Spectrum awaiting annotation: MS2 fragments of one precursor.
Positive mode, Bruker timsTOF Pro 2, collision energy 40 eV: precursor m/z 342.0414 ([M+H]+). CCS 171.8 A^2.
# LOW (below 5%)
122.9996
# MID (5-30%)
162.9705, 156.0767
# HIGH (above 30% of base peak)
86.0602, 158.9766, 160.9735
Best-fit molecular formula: C14H13Cl2N3O3. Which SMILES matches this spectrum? O=C(Cc1ccc(Cl)cc1Cl)N1CCOCC1c1ncon1. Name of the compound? 2-(2,4-dichlorophenyl)-1-[3-(1,2,4-oxadiazol-3-yl)morpholin-4-yl]ethan-1-one.
